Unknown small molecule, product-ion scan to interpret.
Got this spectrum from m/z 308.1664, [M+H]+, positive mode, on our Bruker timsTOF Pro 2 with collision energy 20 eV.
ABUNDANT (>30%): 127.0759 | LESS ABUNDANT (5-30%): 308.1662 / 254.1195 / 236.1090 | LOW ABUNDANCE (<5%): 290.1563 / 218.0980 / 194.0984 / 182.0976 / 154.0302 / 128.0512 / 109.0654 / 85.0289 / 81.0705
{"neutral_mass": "307.1584", "precursor_ion": "C17H23FNO3+", "fragments": "254.1195 C13H17FNO3+; 236.1090 C13H15FNO2+; 128.0512 C6H7FNO+; 127.0759 C7H11O2+; 85.0289 C4H5O2+", "formula": "C17H22FNO3", "rdbe": "7", "groups": "amide, benzene ring, aryl fluoride", "smiles": "O=C(CCC1CCCO1)Nc1ccc(F)cc1OCC1CC1"}
